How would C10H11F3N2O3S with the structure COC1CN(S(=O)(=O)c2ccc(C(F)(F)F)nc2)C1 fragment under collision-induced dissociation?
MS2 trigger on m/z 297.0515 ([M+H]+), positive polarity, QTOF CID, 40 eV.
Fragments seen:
- {86.061, 0.03}
- {101.020, 0.07}
- {127.024, 0.16}
- {128.031, 0.29}
- {136.038, 0.08}
- {144.026, 0.06}
- {146.022, 0.15}
- {147.030, 1.00}
- {148.039, 0.06}
- {155.042, 0.21}
- {164.031, 0.13}
- {212.000, 0.12}
- {239.010, 0.07}
